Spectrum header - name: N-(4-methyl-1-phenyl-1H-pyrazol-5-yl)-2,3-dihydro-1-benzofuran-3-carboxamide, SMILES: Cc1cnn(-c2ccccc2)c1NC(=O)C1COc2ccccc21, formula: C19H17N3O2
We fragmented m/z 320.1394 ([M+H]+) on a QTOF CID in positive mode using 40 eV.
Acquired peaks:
174.1033:100[C10H12N3+] 157.0765:14[C10H9N2+] 147.0923:14 132.0701:15 130.0658:38[C9H8N+] 119.0614:14 119.0495:53[C8H7O+] 91.0547:56[C7H7+]
